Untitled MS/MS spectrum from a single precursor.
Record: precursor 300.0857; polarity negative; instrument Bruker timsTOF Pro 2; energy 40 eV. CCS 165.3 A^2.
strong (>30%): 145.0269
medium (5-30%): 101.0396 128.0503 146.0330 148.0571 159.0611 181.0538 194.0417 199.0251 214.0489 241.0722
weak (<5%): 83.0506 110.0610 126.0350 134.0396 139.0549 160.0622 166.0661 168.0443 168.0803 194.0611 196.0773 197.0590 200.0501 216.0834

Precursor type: [M-H]-. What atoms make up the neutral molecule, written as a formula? C14H14F3NO3. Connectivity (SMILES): CN(Cc1ccccc1C(F)(F)F)C(=O)C1(C(=O)O)CC1.
